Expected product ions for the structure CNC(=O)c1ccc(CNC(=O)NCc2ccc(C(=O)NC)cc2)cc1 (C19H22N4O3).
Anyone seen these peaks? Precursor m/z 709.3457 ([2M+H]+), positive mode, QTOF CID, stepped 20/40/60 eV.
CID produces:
355.177 999 C19H23N4O3+
324.135 717 C18H18N3O3+
295.107 115 C17H15N2O3+
337.166 72 C19H21N4O2+
148.076 22 C9H10NO+
